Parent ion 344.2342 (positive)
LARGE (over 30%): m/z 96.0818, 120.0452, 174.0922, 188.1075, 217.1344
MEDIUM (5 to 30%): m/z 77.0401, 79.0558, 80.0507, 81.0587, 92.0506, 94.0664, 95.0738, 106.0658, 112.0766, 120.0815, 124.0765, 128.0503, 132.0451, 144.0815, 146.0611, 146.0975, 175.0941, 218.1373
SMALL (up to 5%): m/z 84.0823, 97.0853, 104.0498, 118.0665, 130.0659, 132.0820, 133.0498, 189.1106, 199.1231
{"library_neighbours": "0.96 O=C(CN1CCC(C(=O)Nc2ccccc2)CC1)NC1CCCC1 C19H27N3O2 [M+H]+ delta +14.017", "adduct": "[M+H]+", "formula": "C20H29N3O2", "groups": "amide, tertiary amine, benzene ring, piperidine", "smiles": "O=C(CN1CCC(C(=O)Nc2ccccc2)CC1)NC1CCCCC1", "instrument": "Bruker timsTOF Pro 2", "collision_energy": "60 eV", "ccs": "196.9"}
